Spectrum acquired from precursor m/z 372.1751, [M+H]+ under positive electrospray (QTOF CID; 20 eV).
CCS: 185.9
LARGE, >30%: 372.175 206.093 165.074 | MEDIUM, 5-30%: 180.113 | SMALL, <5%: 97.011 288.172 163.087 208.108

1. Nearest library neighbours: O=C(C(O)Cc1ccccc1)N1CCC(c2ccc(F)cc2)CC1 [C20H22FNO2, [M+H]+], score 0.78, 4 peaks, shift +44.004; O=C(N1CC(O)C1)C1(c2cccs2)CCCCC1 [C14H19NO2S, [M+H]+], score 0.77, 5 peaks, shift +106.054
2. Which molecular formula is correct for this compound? C20H25N3O2S
3. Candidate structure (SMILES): CCn1cnc2c(c1=O)CCN(C(=O)C1(c3cccs3)CCCCC1)C2
4. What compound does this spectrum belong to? 3-ethyl-7-[1-(thiophen-2-yl)cyclohexanecarbonyl]-3H,4H,5H,6H,7H,8H-pyrido[3,4-d]pyrimidin-4-one
